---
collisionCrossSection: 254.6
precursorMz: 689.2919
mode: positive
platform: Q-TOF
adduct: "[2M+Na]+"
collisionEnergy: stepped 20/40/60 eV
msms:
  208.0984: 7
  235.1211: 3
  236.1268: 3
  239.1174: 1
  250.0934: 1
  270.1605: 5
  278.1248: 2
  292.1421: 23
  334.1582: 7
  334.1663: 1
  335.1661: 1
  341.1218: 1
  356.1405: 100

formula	C17H23N3O2S
smiles	S(C)(=O)CC(C)N(C)C(=O)c1cc(N(C)C)c2ccccc2n1
